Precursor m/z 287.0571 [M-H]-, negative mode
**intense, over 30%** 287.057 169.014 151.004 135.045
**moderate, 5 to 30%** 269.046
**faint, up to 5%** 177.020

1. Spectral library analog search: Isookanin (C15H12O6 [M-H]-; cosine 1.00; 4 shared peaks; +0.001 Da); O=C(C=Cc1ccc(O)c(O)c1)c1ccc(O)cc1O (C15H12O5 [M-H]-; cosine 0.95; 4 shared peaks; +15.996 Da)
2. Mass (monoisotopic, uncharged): 288.0634
3. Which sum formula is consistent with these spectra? C15H12O6
4. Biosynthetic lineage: Shikimates and Phenylpropanoids > Flavonoids
5. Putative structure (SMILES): O=C(C=Cc1ccc(O)c(O)c1)c1ccc(O)c(O)c1O
6. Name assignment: Okanin
7. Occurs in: Cacia confusa, Acacia confusa, Bidens pilosa, Bidens frondosa, among others
8. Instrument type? Orbitrap ID-X
9. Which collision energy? NCE 20
